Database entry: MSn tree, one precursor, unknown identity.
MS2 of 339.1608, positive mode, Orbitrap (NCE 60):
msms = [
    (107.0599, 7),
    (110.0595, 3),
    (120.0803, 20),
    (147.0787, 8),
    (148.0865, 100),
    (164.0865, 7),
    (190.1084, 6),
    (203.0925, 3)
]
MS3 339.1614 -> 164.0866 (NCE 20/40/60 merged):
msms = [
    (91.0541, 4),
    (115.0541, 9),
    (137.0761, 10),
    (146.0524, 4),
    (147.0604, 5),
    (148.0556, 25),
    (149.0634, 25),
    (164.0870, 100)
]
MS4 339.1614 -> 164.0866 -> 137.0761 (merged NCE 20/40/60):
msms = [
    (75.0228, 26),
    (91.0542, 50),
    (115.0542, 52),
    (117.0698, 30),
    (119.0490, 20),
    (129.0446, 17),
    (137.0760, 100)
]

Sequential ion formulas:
C19H20FN4O+ -(C9H9N3O)-> C10H11FN+ -(CHN)-> C9H10F+
ADDUCT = [M+H]+
FORMULA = C19H19FN4O
SMILES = Cc1cc(C(=O)N2CCc3cc(F)cc(C)c3C2)c2c(C)[nH]nc2n1
